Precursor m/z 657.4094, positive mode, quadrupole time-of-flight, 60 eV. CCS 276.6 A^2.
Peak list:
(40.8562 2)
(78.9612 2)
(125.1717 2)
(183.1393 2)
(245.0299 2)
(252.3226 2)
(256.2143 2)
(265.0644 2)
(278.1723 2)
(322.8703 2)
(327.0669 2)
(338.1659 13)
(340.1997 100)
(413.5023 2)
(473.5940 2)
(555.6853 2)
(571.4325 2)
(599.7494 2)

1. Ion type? [2M+Na]+
2. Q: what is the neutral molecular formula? C18H27N3O2
3. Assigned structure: CC(C)(CNC(=O)c1ccc(CN2CCOCC2)cn1)C1CC1
4. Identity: N-(2-cyclopropyl-2-methylpropyl)-5-[(morpholin-4-yl)methyl]pyridine-2-carboxamide
